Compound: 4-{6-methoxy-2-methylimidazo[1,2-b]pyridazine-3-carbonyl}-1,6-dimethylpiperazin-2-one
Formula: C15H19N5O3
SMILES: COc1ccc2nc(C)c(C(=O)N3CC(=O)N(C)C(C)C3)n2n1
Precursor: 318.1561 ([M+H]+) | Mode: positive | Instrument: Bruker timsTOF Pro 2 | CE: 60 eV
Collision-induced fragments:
strong (>30%): 135.056 [C7H7N2O+] 162.067 [C8H8N3O+] 190.062 [C9H8N3O2+]
medium (5-30%): 81.046 [C4H5N2+] 93.046 [C5H5N2+] 105.046 [C6H5N2+] 107.061 [C6H7N2+] 109.040 [C5H5N2O+] 110.061 [C6H8NO+] 133.040 [C7H5N2O+] 134.048 163.051
